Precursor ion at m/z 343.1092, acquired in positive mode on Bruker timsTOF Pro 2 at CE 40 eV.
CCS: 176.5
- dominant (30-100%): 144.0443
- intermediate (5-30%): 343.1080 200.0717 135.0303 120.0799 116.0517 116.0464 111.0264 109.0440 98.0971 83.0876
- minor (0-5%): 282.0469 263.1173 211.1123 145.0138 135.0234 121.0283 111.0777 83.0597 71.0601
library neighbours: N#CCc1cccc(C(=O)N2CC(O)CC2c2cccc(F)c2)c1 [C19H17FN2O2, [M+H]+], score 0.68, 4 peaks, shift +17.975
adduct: [M+Na]+
formula: C16H20N2O3S
fragments: 144.0443 C9H6NO+, 116.0464 C6H7NNa+, 98.0971 C6H12N+
groups: amide; sulfone; benzene ring; indole
smiles: c1cc(C(=O)N(C)C2CCCC2S(C)(=O)=O)c2[nH]ccc2c1
